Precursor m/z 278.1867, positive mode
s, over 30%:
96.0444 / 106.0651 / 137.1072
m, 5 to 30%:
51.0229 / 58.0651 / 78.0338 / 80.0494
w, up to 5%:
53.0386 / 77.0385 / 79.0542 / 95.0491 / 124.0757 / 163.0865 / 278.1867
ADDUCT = [M+H]+
FORMULA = C15H23N3O2
SMILES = CC(c1ccccn1)N(C)C(=O)NCC1CCOCC1
INSTRUMENT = Orbitrap ID-X, MSn scans merged into one pseudo-MS2
COLLISION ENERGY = merged NCE 15/20/40/60
